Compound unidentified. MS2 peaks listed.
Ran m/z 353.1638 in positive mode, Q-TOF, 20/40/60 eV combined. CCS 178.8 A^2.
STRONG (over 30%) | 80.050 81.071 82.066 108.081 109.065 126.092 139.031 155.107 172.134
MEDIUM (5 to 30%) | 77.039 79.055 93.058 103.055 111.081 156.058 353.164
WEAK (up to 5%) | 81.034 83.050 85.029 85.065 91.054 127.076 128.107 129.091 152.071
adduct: [M+H]+
formula: C18H25ClN2O3
smiles: CCOC1CC(NC(=O)NCCc2cccc(Cl)c2)C12CCCO2
